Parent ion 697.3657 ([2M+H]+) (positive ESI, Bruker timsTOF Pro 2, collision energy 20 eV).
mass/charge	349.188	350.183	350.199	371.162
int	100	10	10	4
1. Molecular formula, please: C17H24N4O4
2. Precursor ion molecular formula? C34H49N8O8+
